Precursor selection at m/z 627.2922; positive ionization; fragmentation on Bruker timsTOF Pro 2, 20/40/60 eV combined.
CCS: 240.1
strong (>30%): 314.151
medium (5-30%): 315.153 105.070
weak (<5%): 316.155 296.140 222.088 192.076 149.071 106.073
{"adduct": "[2M+H]+", "neutral_mass": "313.1426", "formula": "C17H19N3O3", "fragments": "314.151 C17H20N3O3+; 296.140 C17H18N3O2+; 105.070 C8H9+", "smiles": "O=C(NCC1CC(=O)N(CCc2ccccc2)C1)c1ccon1"}
